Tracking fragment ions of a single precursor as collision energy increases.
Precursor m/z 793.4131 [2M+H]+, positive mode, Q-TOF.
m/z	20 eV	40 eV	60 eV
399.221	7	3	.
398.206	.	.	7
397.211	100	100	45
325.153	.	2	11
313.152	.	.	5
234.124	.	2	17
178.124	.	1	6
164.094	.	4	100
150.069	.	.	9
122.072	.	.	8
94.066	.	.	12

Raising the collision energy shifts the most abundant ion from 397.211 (C19H25N8O2+) to 164.094 (C7H10N5+).
Proposed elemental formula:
C19H24N8O2
Assigned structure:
CCNc1cnc(-c2noc(C3CCc4nnn(C5CCOCC5)c4C3)n2)cn1
